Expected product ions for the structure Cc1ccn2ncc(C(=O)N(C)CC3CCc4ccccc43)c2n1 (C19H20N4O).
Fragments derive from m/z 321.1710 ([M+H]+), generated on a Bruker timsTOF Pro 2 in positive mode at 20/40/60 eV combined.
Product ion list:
> 105.0451=55
> 132.0563=67 C7H6N3+
> 160.0509=999 C8H6N3O+
> 321.1713=87 C19H21N4O+
